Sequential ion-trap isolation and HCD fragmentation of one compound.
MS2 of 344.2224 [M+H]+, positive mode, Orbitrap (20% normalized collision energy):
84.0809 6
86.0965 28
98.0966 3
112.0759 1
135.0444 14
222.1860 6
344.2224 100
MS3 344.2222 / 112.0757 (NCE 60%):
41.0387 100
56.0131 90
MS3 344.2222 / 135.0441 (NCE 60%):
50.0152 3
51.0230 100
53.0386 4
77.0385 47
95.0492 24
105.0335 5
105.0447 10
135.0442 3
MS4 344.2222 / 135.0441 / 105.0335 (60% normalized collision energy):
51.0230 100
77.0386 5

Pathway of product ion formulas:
C21H30NO3+, minus C15H20O2 gives C6H10NO+
C21H30NO3+, minus C13H23NO gives C8H7O2+, minus CH2O gives C7H5O+
1. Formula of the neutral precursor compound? C21H29NO3
2. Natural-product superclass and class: Alkaloids / Lysine alkaloids
3. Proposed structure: O=C(CCCCCCC=Cc1ccc2c(c1)OCO2)N1CCCCC1
4. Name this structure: Piperoleine B
